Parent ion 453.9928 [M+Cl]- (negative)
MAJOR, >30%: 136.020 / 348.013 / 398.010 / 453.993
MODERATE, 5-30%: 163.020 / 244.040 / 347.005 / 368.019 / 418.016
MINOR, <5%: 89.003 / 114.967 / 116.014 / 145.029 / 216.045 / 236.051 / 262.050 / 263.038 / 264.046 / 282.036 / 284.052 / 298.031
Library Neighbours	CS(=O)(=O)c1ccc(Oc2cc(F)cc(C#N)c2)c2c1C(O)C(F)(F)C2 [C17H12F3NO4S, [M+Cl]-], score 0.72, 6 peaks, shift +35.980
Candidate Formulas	C17H13N3O6S2 (-2.8 ppm), C10H18F4NO6PS2 (-3.7 ppm), C17H10F5NO4S (-4.0 ppm), C10H10F4N5O7P (-4.8 ppm); 127 CHNOPSFCl formulas within 5 ppm
Formula	C17H10F5NO4S
Fragments	418.016 C17H9F5NO4S-; 398.010 C17H8F4NO4S-; 368.019 C16H9F3NO4S-; 163.020 C9H4FO2-; 136.020 C7H3FNO-
Class	Ethers
Smiles	c1cc(S(=O)(=O)C(F)F)c2c(c1Oc1cc(F)cc(C#N)c1)CC(F)(F)C2O
Name	(Rac)-PT2399
Instrument	Orbitrap ID-X, MSn scans merged into one pseudo-MS2
Collision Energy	merged NCE 15/20/40/60
